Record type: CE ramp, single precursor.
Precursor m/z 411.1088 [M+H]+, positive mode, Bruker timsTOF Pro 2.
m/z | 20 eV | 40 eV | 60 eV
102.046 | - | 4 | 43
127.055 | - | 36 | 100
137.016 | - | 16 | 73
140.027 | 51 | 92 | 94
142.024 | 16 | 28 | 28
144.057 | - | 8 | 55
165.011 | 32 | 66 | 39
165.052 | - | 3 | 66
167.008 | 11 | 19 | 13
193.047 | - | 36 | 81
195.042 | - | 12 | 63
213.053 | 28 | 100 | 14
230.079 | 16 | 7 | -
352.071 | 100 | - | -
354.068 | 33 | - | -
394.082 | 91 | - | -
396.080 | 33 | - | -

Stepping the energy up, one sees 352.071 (C18H14ClF3NO+) lose its lead to 127.055 (C10H7+).
Question: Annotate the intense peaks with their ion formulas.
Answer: 394.082 C20H16ClF3NO2+; 352.071 C18H14ClF3NO+; 230.079 C11H11F3NO+; 213.053 C11H8F3O+; 165.011 C9H6ClO+; 140.027 C7H7ClN+; 127.055 C10H7+; 102.046 C8H6+
Question: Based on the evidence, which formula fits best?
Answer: C20H18ClF3N2O2
Question: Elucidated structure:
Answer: NC(=O)CC(NC(=O)C1CC1c1ccc(C(F)(F)F)cc1)c1cccc(Cl)c1
